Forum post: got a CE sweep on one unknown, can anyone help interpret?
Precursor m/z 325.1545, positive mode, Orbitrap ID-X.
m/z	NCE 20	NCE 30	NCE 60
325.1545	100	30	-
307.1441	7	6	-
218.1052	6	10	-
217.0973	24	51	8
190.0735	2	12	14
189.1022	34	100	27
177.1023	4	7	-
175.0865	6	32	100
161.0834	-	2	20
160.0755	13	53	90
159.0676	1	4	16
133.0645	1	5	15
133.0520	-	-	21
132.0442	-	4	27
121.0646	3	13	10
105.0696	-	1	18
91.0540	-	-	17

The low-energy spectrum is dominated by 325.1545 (C19H21N2O3+), the high-energy spectrum by 175.0865 (C10H11N2O+).
Adduct: [M+H]+
Fragments: 217.0973 C12H13N2O2+, 190.0735 C10H10N2O2+, 189.1022 C11H13N2O+, 175.0865 C10H11N2O+, 161.0834 C10H11NO+, 160.0755 C10H10NO+, 159.0676 C10H9NO+, 133.0645 C9H9O+
Formula: C19H20N2O3
Smiles: Cc1ccc(OCC(=O)NN=C2CCOc3c(C)cccc32)cc1
